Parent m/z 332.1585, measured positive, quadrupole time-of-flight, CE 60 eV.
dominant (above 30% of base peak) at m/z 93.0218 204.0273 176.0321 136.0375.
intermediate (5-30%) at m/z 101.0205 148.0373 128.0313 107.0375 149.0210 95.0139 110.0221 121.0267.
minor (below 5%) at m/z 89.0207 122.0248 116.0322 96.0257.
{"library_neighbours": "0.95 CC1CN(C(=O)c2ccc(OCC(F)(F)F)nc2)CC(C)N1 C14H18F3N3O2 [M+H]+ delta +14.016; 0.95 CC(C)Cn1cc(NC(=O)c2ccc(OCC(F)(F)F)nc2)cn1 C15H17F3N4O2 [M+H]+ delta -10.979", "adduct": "[M+H]+", "formula": "C15H20F3N3O2", "fragments": "204.0273 C8H5F3NO2+; 176.0321 C7H5F3NO+; 148.0373 C6H5F3N+; 101.0205 C2H4F3O+", "smiles": "CC1CN(C(=O)c2ccc(OCC(F)(F)F)nc2)CC(C)N1C"}
